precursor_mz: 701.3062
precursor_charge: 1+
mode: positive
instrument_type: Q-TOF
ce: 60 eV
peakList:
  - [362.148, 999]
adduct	[2M+Na]+
formula	C19H21N3O3
